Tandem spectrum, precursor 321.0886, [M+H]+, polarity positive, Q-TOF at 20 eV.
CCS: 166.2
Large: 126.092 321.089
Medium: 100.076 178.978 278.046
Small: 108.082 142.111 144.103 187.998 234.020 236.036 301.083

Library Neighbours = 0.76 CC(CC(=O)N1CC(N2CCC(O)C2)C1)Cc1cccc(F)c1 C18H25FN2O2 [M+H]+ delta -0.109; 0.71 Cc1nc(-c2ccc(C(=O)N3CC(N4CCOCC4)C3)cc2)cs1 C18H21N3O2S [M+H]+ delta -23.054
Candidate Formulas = C13H15F3N2O2S (+2.2 ppm), C11H20F3O3PS (-3.0 ppm), C12H17ClF4O3 (+3.4 ppm), C8H11ClF2N10 (-3.6 ppm), C13H18F2N2OS2 (-4.8 ppm); 81 CHNOPSFCl formulas within 10 ppm
Formula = C13H15F3N2O2S
Precursor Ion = C13H16F3N2O2S+
Smiles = O=C(c1cscc1C(F)(F)F)N1CC(N2CCC(O)C2)C1
Name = 1-{1-[4-(trifluoromethyl)thiophene-3-carbonyl]azetidin-3-yl}pyrrolidin-3-ol
